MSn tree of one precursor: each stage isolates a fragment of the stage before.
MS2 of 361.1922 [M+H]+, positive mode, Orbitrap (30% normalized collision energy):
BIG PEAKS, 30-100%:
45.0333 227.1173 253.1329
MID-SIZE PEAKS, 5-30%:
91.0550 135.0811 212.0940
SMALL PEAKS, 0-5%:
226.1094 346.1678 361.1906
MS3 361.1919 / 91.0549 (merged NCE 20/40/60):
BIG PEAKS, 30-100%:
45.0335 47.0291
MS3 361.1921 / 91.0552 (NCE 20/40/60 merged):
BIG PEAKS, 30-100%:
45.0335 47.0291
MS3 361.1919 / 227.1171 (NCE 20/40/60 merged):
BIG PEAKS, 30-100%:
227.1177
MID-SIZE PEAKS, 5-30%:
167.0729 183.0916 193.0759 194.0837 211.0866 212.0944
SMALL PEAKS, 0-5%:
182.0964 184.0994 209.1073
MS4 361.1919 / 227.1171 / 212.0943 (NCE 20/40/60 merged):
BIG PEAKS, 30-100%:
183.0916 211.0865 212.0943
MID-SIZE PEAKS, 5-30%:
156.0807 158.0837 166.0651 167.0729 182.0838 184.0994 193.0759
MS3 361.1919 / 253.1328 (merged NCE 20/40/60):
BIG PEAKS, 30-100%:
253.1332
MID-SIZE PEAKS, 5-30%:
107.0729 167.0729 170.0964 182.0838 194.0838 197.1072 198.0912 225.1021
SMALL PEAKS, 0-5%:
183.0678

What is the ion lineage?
C20H26FN2O3+, minus C16H18N2O2 gives C4H8FO+
C20H26FN2O3+, minus C16H18N2O2 gives C4H8FO+
C20H26FN2O3+, minus C6H11FO2 gives C14H15N2O+, minus CH3 gives C13H12N2O+
C20H26FN2O3+, minus C4H9FO2 gives C16H17N2O+
Question: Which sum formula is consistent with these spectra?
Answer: C20H25FN2O3
Question: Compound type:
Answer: Benzenoids > Benzene and substituted derivatives > Styrenes
Question: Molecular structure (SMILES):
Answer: CNc1ccc(C=Cc2ccc(OCCOCCOCCF)nc2)cc1
Question: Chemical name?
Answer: Flobetapir
